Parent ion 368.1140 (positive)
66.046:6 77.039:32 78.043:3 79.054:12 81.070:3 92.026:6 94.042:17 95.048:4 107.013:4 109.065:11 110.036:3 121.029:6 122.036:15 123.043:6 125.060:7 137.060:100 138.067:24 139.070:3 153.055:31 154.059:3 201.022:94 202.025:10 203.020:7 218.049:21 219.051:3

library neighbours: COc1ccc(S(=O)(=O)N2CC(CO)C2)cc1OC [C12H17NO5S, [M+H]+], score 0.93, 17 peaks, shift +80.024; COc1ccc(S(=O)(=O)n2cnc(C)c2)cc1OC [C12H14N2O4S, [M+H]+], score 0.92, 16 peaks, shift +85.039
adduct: [M+H]+
candidate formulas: C15H20F3NO4S (+0.6 ppm), C13H23ClN3O5P (+0.9 ppm), C14H19F2NO8 (-3.1 ppm), C10H18F5N5O2S (-9.3 ppm); 106 CHNOPSFCl formulas within 10 ppm
formula: C15H20F3NO4S
fragments: 218.049 C8H12NO4S+; 201.022 C8H9O4S+; 125.060 C7H9O2+; 122.036 C7H6O2+; 109.065 C7H9O+; 94.042 C6H6O+; 79.054 C6H7+; 77.039 C6H5+
smiles: COc1ccc(S(=O)(=O)NC2CCCC(C(F)(F)F)C2)cc1OC
name: 3,4-dimethoxy-N-[3-(trifluoromethyl)cyclohexyl]benzene-1-sulfonamide
instrument: Bruker timsTOF Pro 2
collision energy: stepped 20/40/60 eV
ccs: 178.6
